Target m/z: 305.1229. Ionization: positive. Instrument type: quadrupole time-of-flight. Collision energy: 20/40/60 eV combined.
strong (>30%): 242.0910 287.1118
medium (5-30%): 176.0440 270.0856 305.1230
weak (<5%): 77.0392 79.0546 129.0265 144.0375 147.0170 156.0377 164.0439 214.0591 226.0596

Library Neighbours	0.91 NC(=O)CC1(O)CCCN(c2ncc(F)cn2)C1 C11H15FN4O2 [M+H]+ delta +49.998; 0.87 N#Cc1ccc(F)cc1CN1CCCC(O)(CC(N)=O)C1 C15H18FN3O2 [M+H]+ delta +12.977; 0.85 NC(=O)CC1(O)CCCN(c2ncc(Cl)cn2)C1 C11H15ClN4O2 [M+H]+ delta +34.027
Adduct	[M+H]+
Formula	C12H15F3N4O2
Fragments	287.1118 C12H14F3N4O+; 270.0856 C12H11F3N3O+; 242.0910 C11H11F3N3+; 226.0596 C10H7F3N3+; 214.0591 C9H7F3N3+; 176.0440 C6H5F3N3+; 164.0439 C5H5F3N3+; 147.0170 C5H2F3N2+
Smiles	NC(=O)CC1(O)CCCN(c2nccc(C(F)(F)F)n2)C1
